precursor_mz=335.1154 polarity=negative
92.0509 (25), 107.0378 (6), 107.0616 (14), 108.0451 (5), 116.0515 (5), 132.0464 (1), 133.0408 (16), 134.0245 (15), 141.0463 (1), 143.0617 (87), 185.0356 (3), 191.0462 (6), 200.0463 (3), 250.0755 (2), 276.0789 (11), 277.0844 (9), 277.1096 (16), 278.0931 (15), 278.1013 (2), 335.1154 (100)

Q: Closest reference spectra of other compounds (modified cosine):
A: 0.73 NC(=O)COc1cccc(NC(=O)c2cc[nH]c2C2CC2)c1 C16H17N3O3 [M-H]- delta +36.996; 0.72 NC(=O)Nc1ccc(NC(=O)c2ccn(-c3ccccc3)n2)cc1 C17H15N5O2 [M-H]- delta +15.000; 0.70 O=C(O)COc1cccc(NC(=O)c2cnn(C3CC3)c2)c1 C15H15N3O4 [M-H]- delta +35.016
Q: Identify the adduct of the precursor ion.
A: [M-H]-
Q: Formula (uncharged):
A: C18H16N4O3
Q: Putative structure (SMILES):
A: NC(=O)COc1cccc(NC(=O)c2cnn(-c3ccccc3)c2)c1
Q: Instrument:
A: Bruker timsTOF Pro 2
Q: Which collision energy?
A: 20/40/60 eV combined
Q: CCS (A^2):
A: 188.0
